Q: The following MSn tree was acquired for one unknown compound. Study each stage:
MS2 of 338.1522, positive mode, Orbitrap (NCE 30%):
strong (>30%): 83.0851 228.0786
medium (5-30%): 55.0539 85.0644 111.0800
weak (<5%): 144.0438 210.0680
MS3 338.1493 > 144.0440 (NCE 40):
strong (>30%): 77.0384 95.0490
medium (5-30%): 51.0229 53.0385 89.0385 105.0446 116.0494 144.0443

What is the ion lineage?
C18H25ClNO3+ -(C9H19ClO2)-> C9H6NO+
Which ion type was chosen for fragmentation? [M+H]+. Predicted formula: C18H24ClNO3. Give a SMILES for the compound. O=C(Nc1cc(Cl)ccc1OCC1CCCO1)C1CCCCC1.
